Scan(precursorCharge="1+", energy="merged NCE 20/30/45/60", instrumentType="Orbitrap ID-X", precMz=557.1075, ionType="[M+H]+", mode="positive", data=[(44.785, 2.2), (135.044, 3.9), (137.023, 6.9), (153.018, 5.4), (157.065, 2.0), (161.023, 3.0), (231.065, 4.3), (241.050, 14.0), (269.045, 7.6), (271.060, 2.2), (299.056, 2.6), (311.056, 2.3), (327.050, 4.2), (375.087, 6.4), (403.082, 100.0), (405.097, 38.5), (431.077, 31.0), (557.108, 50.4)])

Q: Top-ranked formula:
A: C30H20O11
Q: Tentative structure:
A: O=C1c2c(O)cc(O)cc2OC(c2ccc(O)c(O)c2)C1c1c(O)cc(O)c2c(=O)cc(-c3ccc(O)cc3)oc12
Q: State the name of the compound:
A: 3'-Hydroxy-Volkensiflavon
Q: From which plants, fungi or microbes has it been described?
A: Garcinia nervosa
